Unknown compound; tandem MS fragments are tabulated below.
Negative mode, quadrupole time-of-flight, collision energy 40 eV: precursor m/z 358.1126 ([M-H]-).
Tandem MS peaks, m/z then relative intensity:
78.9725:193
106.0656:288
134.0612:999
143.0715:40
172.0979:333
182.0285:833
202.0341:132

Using [M-H]-, the arithmetic 358.1126 + 1.0073 gives 359.1199 Da for M.
84 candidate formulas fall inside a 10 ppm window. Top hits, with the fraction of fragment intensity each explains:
C12H21N7O2S2 +0.2 ppm, 100%
C16H22FNO5S -1.1 ppm, 100%
C19H21NO4S +2.1 ppm, 100%
Both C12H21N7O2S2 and C16H22FNO5S rationalize the MS/MS pattern to the same extent, and the correct formula is C16H22FNO5S (-1.1 ppm, RDBE 6).
Key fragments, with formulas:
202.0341 C8H9FNO2S-, loss of C8H12O3
182.0285 C8H8NO2S-, loss of C8H13FO3
172.0979 C8H14NO3-, loss of C8H7FO2S
143.0715 C7H11O3-, loss of C9H10FNO2S
134.0612 C8H8NO-, loss of C8H13FO4S
106.0656 C7H8N-, loss of C9H13FO5S
78.9725 HNO2S-, loss of C16H20FO3
Proposed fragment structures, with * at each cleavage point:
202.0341 *NS(=O)(=O)Cc1ccc(C)cc1F
182.0285 *NS(=O)(=O)Cc1ccc(C)cc1*
172.0979 *NCC(C(=O)O)C1CCOCC1
143.0715 *C(C(=O)O)C1CCOCC1
Spectrum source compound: Cc1ccc(CS(=O)(=O)NCC(C(=O)O)C2CCOCC2)c(F)c1, C16H22FNO5S.
